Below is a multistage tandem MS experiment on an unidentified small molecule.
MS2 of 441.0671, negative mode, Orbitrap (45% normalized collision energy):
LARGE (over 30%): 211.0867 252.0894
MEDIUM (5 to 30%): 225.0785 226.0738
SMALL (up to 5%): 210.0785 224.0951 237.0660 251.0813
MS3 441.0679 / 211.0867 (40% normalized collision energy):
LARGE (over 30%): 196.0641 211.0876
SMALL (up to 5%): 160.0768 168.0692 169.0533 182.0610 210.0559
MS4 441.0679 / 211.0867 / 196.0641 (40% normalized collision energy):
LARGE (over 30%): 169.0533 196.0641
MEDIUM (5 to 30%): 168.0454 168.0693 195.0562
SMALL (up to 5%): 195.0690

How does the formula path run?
C22H18ClN2O4S-, minus C9H7ClO3S gives C13H11N2O-, minus CH3 gives C12H8N2O-
PRECURSOR_TYPE:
[M-H]-
Predicted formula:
C22H19ClN2O4S
Which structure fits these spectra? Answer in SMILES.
c12cc(C)ccc1Oc1ccc(NS(=O)(=O)Cc3ccccc3Cl)cc1C(=O)N2C
